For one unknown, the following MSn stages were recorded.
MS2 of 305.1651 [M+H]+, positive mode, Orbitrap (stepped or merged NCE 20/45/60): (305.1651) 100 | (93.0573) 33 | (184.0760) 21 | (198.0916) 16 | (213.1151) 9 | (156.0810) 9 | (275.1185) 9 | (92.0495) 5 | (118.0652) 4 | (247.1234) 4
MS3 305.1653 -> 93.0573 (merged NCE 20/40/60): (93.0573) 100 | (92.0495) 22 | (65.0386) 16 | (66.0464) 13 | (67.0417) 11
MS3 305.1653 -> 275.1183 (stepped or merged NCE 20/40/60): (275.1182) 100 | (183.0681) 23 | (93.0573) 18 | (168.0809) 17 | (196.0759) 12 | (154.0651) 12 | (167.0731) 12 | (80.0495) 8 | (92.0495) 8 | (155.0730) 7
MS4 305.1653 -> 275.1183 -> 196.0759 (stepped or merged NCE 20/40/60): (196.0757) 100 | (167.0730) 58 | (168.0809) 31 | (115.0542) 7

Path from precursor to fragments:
C20H21N2O+ -(C2H6)-> C18H15N2O+ -(C5H5N)-> C13H10NO+
Question: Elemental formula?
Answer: C20H20N2O
Question: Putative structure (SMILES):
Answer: CCC1CC(=Cc2cccnc2)C(=O)C(=Cc2cccnc2)C1
